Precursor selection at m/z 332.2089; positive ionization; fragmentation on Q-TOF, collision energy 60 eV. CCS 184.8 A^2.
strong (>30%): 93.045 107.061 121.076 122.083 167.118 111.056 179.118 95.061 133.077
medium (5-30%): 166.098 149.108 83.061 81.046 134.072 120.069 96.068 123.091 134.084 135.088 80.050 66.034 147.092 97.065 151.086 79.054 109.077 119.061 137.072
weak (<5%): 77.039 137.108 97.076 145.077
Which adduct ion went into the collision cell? [M+H]+
Formula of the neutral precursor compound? C17H25N5O2
Structure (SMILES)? COCc1nc(C)cc(NCC2CCCOC2c2nccn2C)n1
